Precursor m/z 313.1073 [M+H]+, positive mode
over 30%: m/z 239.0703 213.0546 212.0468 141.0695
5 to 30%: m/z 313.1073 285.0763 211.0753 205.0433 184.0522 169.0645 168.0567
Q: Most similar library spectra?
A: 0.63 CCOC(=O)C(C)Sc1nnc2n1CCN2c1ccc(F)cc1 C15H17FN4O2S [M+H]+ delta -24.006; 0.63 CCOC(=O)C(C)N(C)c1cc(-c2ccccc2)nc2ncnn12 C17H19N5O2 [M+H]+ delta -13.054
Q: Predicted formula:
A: C18H16O5
Q: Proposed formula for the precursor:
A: C18H17O5+
Q: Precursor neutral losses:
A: C2H4 (ethylene) to 285.0763
Q: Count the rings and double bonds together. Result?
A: 11
Q: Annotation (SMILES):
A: c12ccccc1c1ccc(OC(C)C(=O)OCC)cc1oc2=O
Q: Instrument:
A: Orbitrap ID-X
Q: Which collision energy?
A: NCE 45
